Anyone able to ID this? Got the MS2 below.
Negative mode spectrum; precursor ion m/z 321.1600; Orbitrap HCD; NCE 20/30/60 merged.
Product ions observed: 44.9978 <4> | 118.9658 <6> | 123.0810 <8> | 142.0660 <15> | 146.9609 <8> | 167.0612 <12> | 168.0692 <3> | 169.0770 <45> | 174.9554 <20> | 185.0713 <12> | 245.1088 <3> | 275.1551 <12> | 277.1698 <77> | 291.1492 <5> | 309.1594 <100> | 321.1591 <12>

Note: [M-H]- assumed; M = 321.1600 + 1.0073 = 322.1673 Da.
Within 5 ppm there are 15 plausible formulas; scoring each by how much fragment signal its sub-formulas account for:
C10H20F2N8O2 -1.4 ppm, 85%
C20H22N2O2 -2.6 ppm, 90%
C11H24FN6O2P -3.0 ppm, 78%
Final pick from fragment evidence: C20H22N2O2, at -2.6 ppm, RDBE 11.
Product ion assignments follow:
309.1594 C19H21N2O2-, loss of C
277.1698 C19H21N2-, loss of carbon dioxide (CO2)
169.0770 C11H9N2-, loss of C9H12O2
167.0612 C11H7N2-, loss of C9H14O2
142.0660 C10H8N-, loss of C10H13NO2
Fragments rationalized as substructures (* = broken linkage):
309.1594 *CC12C=C(C(=O)O)n3c4c(c5ccccc53)CCN(CCC1)C42
277.1698 *C1=CC2(CC)CCCN3CCc4c(n1c1ccccc41)C32
Identified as Apovincaminic acid (C20H22N2O2); SMILES: CCC12C=C(C(=O)O)n3c4c(c5ccccc53)CCN(CCC1)C42
